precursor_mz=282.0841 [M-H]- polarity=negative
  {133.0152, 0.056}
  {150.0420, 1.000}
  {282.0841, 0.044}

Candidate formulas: C8H15F2N5O2S (-0.3 ppm), C10H21NO4S2 (+0.6 ppm), C10H13N5O5 (-1.0 ppm), C10H19ClFN3OS (-2.7 ppm); 13 CHNOPSFCl formulas within 5 ppm. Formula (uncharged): C10H13N5O5. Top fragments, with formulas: 150.0420 C5H4N5O-, 133.0152 C5HN4O-. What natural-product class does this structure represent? Carbohydrates; Nucleosides; Purine nucleos(t)ides. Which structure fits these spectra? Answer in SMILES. Nc1nc(=O)c2ncn(C3OC(CO)C(O)C3O)c2[nH]1. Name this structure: guanosine. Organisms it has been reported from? Panax ginseng, Ophiocordyceps sinensis, among others. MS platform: Orbitrap ID-X. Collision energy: NCE 30.
